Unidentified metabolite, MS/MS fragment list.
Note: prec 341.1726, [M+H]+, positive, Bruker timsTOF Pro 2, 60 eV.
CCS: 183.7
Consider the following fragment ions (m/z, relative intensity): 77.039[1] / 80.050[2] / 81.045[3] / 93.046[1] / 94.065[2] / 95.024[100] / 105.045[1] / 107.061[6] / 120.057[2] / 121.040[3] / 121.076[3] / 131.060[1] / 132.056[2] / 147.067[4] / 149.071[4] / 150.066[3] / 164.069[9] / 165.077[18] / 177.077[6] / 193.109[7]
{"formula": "C17H20N6O2", "smiles": "CCn1c(C)cc2[nH]nc(NC(=O)c3ccnn3C3CCC3)c2c1=O"}
